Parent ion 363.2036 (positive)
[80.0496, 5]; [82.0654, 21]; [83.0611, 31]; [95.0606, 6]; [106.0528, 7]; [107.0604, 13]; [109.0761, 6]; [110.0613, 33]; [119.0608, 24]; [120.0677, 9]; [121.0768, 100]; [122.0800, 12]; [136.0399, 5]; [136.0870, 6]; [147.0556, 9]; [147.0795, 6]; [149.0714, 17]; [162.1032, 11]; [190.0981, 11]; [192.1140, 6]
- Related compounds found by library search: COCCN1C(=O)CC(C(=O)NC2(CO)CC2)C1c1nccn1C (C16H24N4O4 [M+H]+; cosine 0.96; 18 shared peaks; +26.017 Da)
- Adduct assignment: [M+H]+
- Neutral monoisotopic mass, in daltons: 362.1954
- Assigned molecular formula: C18H26N4O4
- Annotated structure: C1OCCC=C1CNC(=O)C1CC(=O)N(CCOC)C1c1nccn1C
- Instrument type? Bruker timsTOF Pro 2
- Collision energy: 60 eV
- CCS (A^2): 188.6
